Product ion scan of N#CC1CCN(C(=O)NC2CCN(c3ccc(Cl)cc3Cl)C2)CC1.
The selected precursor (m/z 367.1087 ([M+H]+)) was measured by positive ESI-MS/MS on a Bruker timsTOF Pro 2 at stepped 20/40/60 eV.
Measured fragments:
94.066   8.6 (C6H8N+); 111.093   8.8 (C6H11N2+); 137.072   23.1; 171.973   21.8 (C7H4Cl2N+); 173.988   7.2 (C7H6Cl2N+); 206.130   4.7; 212.004   7.5 (C10H8Cl2N+); 214.019   41.7 (C10H10Cl2N+); 228.994   4.1 (C9H7Cl2N2O+); 257.025   99.9 (C11H11Cl2N2O+); 367.109   100.0 (C17H21Cl2N4O+)
Collision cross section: 183.4
